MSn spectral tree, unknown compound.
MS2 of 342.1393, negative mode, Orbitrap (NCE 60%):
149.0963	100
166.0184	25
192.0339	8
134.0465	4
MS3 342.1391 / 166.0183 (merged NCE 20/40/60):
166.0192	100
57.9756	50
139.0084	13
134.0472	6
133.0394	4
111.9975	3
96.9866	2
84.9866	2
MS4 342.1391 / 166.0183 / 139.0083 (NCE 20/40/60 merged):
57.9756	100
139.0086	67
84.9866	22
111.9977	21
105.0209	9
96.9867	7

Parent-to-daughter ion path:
C17H20N5OS-, minus C12H16O gives C5H4N5S-, minus CHN gives C4H3N4S-
- Note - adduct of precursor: [M-H]-
- Elemental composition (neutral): C17H21N5OS
- Structural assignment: Cc1ccc(C(C)C)c(OCCSc2nc3ncnc(N)c3[nH]2)c1
- Annotated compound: 8-({2-[5-methyl-2-(propan-2-yl)phenoxy]ethyl}sulfanyl)-9H-purin-6-amine
